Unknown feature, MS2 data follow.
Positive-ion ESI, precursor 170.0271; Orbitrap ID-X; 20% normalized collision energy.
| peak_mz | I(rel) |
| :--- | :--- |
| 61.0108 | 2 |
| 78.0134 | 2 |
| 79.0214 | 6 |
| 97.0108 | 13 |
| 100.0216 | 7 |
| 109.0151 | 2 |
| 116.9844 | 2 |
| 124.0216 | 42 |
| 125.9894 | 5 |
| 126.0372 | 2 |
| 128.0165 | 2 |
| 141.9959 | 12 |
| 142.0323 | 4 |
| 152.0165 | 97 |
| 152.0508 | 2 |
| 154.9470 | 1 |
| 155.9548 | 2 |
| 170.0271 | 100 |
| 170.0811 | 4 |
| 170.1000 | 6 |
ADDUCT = [M+H]+
FORMULA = C7H7NO2S
SMILES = O=C(O)c1scnc1C1CC1
NAME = 4-cyclopropyl-1,3-thiazole-5-carboxylic acid
